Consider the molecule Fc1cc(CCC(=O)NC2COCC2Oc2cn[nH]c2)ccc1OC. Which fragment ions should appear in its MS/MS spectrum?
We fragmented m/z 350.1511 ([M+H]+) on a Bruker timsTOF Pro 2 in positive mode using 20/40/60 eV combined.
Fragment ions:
abundant (30-100%): 139.056 / 170.093 / 350.151
less abundant (5-30%): 153.069 / 85.040 / 135.056 / 332.142
low abundance (0-5%): 143.082
CCS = 172.9
